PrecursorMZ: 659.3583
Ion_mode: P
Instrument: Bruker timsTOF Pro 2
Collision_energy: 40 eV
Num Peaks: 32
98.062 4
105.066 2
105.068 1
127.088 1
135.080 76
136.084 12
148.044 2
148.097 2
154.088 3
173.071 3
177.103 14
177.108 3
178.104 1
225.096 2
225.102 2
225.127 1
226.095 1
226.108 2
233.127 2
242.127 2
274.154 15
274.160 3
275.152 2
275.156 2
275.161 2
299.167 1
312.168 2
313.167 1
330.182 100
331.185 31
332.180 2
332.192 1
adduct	[2M+H]+
formula	C18H23N3O3
smiles	CCC(=O)N1CCC(c2nc(Cc3cc(C)ccc3OC)no2)C1
